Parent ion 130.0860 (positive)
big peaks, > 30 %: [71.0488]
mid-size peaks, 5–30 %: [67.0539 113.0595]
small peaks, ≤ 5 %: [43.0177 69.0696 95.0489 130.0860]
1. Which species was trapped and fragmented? [M+H]+
2. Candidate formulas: C6H11NO2 (-2.0 ppm)
3. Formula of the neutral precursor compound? C6H11NO2
4. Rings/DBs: 2
5. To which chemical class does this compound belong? Amino acids, peptides, and analogues
6. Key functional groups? carboxylic acid; primary amine
7. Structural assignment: C=CC(N)CCC(=O)O
8. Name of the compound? vigabatrin
9. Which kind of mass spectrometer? Orbitrap ID-X
10. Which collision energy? 20% (normalized)
